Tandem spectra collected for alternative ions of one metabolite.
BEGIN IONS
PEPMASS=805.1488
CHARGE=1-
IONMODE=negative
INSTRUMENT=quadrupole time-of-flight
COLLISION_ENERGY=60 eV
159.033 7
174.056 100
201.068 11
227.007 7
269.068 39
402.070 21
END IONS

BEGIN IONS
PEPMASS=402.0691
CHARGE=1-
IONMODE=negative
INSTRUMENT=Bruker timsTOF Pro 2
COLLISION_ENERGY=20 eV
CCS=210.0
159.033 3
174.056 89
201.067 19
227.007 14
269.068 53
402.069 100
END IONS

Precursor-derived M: 403.0780 from 805.1488 as [2M-H]-, 403.0764 from 402.0691 as [M-H]-.
Which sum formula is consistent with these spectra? C17H17N5O3S2
What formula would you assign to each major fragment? from the [M-H]- precursor, 201.067 C11H9N2O2-
Compound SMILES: CCCSc1nnc(NC(=O)c2nn(-c3ccc(OC)cc3)ccc2=O)s1
